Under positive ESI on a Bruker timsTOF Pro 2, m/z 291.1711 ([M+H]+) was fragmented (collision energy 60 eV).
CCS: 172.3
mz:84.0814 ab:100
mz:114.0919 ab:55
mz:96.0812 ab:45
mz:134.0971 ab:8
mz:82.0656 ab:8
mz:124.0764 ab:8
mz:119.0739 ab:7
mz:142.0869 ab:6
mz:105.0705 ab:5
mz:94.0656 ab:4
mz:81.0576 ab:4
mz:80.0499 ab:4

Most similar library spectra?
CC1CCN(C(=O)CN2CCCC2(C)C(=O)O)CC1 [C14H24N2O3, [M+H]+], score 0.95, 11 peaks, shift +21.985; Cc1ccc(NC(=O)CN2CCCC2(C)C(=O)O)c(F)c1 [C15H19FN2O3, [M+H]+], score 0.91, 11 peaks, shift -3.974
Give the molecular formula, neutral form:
C16H22N2O3
Product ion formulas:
114.0919 C6H12NO+; 96.0812 C6H10N+; 84.0814 C5H10N+
In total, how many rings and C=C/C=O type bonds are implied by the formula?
7
SMILES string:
C1(C)(C(=O)O)CCCN1CC(=O)Nc1cc(C)cc(C)c1
